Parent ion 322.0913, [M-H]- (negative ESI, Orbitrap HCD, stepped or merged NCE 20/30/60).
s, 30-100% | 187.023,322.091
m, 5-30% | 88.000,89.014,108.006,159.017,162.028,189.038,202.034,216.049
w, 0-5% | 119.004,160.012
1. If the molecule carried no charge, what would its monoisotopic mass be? 323.0994
2. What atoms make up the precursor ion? C14H11F3N5O-
3. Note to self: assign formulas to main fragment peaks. 216.049 C7H5F3N5-; 202.034 C6H3F3N5-; 189.038 C6H4F3N4-; 187.023 C6H2F3N4-
4. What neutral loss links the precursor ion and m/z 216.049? C7H6O
5. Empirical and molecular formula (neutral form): C14H12F3N5O
6. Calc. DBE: 10
7. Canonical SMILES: OC(CNc1ccc2nnc(C(F)(F)F)n2n1)c1ccccc1
